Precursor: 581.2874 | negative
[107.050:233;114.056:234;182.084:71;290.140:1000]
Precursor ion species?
[2M-H]-
Neutral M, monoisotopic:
291.1471
Neutral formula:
C16H21NO4
Product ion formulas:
290.140 C16H20NO4-, 182.084 C9H12NO3-, 114.056 C5H8NO2-, 107.050 C7H7O-
SMILES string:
Cc1cccc(OCCCC(=O)N2CCC(C(=O)O)C2)c1
Which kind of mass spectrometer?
Bruker timsTOF Pro 2
Which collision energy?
40 eV
Collision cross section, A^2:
241.7
